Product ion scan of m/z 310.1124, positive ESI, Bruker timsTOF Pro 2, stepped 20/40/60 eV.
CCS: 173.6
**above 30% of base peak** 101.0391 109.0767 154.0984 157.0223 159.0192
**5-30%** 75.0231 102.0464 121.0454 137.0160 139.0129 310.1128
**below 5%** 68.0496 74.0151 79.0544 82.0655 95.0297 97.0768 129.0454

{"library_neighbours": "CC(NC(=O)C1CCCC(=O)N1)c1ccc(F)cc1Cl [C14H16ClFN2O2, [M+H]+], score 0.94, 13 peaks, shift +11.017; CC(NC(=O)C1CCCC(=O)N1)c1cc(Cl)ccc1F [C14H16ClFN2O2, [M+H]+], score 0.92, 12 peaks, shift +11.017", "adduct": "[M+H]+", "candidate_formulas": "C15H17ClFN3O (+2.3 ppm), C8H19N7O2S2 (+3.1 ppm), C13H21F2NOS2 (+6.0 ppm), C10H17ClF5N3 (+6.5 ppm); 40 CHNOPSFCl formulas within 10 ppm", "formula": "C15H17ClFN3O", "precursor_ion": "C15H18ClFN3O+", "smiles": "c1c(F)ccc(C(C)NC(=O)Cn2nc(C)cc2C)c1Cl"}
